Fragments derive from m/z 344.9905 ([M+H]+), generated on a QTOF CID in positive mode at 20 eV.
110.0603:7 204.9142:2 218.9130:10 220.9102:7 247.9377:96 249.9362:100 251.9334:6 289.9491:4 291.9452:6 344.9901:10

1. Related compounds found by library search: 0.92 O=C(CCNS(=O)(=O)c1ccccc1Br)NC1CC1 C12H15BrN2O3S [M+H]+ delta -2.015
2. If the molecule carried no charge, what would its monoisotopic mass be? 343.9830
3. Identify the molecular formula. C12H13BrN2O3S
4. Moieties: amide, sulfonamide, benzene ring, aryl bromide, alkyne
5. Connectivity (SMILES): C#CCNC(=O)CCNS(=O)(=O)c1ccccc1Br
